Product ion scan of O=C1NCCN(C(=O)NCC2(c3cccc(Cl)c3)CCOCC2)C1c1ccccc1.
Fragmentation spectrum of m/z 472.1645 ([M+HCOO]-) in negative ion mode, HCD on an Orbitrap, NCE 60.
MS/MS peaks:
[41.9981, 75.9] CNO-
[44.9977, 100.0]
[175.0870, 27.7] C10H11N2O-
